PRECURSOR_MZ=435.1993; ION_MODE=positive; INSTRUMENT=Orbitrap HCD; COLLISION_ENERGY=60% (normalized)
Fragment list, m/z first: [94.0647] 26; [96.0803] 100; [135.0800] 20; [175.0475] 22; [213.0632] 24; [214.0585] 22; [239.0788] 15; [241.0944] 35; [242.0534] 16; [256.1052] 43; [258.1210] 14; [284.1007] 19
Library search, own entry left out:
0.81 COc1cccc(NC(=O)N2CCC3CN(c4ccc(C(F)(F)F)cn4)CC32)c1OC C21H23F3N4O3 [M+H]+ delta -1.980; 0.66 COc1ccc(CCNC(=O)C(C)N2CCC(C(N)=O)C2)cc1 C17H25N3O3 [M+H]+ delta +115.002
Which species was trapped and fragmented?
[M+H]+
Q: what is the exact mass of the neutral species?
434.1930
Which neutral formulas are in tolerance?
C14H29F3N6O4S (-0.7 ppm), C11H28ClFN10O5 (+0.8 ppm), C12H32ClFN10S2 (-1.2 ppm), C22H25F3N4O2 (-2.2 ppm), C16H30ClF3N4O4 (+2.9 ppm); 87 CHNOPSFCl formulas within 5 ppm
MolecularFormula:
C22H25F3N4O2
Which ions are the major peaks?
284.1007 C13H13F3N3O+, 256.1052 C12H13F3N3+, 241.0944 C12H12F3N2+, 213.0632 C10H8F3N2+, 175.0475 C7H6F3N2+, 135.0800 C9H11O+, 96.0803 C6H10N+, 94.0647 C6H8N+
Tentative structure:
COc1ccc(CCNC(=O)N2CCC3CN(c4ccc(C(F)(F)F)cn4)CC32)cc1
What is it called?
N-[2-(4-methoxyphenyl)ethyl]-5-[5-(trifluoromethyl)pyridin-2-yl]-octahydropyrrolo[3,4-b]pyrrole-1-carboxamide
